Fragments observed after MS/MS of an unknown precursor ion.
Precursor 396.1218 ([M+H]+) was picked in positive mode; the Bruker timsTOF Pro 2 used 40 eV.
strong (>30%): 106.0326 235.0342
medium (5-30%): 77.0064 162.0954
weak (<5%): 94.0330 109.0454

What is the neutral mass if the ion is [M+H]+? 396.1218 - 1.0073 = 395.1145 Da.
Taking C18H22FN3O2S2 from the 153 candidates at 10 ppm (+2.0 ppm error, RDBE 9).
Fragment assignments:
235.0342 C11H8FN2OS+, loss of C7H15NOS
162.0954 C7H16NOS+, loss of C11H7FN2OS
109.0454 C7H6F+, loss of C11H17N3O2S2; fluorobenzyl
106.0326 C3H8NOS+, loss of C15H15FN2OS
77.0064 C2H5OS+, loss of C16H18FN3OS
Bond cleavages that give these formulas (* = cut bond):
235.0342 *C(=O)Nc1ncc(Cc2ccc(F)cc2)s1
162.0954 *N1CCS(=O)C(C)(C)CC1
109.0454 *Cc1ccc(F)cc1
77.0064 *CCS(*)=O
Record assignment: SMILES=CC1(C)CCN(C(=O)Nc2ncc(Cc3ccc(F)cc3)s2)CCS1=O; formula=C18H22FN3O2S2
